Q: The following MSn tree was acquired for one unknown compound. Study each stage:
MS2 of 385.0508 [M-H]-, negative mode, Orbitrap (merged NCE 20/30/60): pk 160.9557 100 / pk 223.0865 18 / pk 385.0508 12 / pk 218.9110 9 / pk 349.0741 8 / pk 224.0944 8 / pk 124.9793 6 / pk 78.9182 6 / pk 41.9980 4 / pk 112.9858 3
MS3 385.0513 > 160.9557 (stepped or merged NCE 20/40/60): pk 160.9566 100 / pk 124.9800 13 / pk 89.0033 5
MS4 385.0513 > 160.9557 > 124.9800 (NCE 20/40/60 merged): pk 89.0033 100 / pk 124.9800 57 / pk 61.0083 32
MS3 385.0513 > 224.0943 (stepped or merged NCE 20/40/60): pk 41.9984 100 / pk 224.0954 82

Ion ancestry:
C20H15Cl2N2O2- -(C14H12N2O)-> C6H3Cl2O- -(ClH)-> C6H2ClO-
C20H15Cl2N2O2- -(C6H3Cl2O)-> C14H12N2O-
FORMULA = C20H16Cl2N2O2
NAME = 4-[(2,5-dichlorophenoxy)methyl]-N-(pyridin-2-ylmethyl)benzamide
SMILES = c1(CNC(=O)c2ccc(COc3cc(Cl)ccc3Cl)cc2)ccccn1
